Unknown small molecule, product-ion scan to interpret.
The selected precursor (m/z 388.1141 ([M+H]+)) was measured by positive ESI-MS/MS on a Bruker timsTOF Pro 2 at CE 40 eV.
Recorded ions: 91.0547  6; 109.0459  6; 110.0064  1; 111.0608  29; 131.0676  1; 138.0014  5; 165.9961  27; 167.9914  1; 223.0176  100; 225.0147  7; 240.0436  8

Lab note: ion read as [M+H]+, so M = 388.1141 - 1.0073 = 387.1068 Da.
Of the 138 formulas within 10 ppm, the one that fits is C16H19F2N3O4S (+1.0 ppm, RDBE 8).
With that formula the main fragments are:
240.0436 C9H10N3O3S+, loss of C7H10F2O
223.0176 C9H7N2O3S+, loss of C7H13F2NO
165.9961 C7H4NO2S+, loss of C9H16F2N2O2
111.0608 C7H8F+, loss of C9H12FN3O4S
109.0459 C4H7F2O+, loss of C12H13N3O3S
Parts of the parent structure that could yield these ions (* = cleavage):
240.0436 *NC(=O)c1cc2c(=O)n(C)c(=O)n(C)c2s1
223.0176 *C(=O)c1cc2c(=O)n(C)c(=O)n(C)c2s1
The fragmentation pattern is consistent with OC1(CNC(=O)c2cc3c(=O)n(C)c(=O)n(C)c3s2)CCC(F)(F)CC1, formula C16H19F2N3O4S.
